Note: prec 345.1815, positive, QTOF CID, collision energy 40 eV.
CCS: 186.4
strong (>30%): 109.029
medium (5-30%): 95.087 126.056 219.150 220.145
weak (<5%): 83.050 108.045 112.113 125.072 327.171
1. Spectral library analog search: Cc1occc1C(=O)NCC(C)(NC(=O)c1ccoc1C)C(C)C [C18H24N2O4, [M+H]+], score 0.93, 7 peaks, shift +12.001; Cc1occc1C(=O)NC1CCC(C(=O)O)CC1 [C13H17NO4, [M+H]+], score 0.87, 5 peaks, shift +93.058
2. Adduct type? [M+H]+
3. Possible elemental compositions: C12H21F5N6 (-1.6 ppm), C19H24N2O4 (+1.8 ppm), C11H28N4O6S (+3.7 ppm), C14H30F2N2OS2 (-7.4 ppm), C9H28N8O2S2 (-10.0 ppm); 52 CHNOPSFCl formulas within 10 ppm
4. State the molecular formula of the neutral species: C19H24N2O4
5. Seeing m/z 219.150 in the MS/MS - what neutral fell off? C6H6O3
6. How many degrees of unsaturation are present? 9
7. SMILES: Cc1coc(C(=O)NC2CCCCCC2NC(=O)c2cc(C)co2)c1
8. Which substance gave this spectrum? 4-methyl-N-[(1R,2S)-2-(4-methylfuran-2-amido)cycloheptyl]furan-2-carboxamide
